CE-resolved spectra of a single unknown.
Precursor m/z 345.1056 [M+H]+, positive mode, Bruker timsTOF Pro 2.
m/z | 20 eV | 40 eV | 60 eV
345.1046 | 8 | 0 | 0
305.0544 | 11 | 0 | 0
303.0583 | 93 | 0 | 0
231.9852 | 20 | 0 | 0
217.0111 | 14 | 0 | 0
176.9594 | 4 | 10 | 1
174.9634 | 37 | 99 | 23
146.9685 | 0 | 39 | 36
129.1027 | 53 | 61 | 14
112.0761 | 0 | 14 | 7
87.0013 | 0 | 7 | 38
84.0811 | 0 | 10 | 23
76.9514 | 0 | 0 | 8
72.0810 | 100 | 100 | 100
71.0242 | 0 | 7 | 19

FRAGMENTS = 303.0583 C10H15N4O3S2+, 231.9852 C6H6N3O3S2+, 217.0111 C7H9N2O2S2+, 174.9634 C4H3N2O2S2+, 146.9685 C3H3N2OS2+, 129.1027 C6H13N2O+, 112.0761 C6H10NO+, 87.0013 C2H3N2S+
FORMULA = C13H20N4O3S2
SMILES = c1(SCC(=O)NCC(=O)N2CCCC2)nnc(OC(C)C)s1
